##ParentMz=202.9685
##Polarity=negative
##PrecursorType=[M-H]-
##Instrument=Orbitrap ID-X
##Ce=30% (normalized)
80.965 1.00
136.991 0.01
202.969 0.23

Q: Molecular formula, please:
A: C3H8O6S2
Q: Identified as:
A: Eprodisate
Q: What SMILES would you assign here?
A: O=S(=O)(O)CCCS(=O)(=O)O
